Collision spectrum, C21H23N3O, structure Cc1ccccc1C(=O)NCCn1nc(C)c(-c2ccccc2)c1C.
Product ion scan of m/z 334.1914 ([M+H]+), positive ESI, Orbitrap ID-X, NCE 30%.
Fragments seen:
major, > 30 %:
162.0913 [C10H12NO+]
moderate, 5–30 %:
119.0490 [C8H7O+] 199.1230 [C13H15N2+]
minor, ≤ 5 %:
173.1074 [C11H13N2+] 334.1912 [C21H24N3O+]
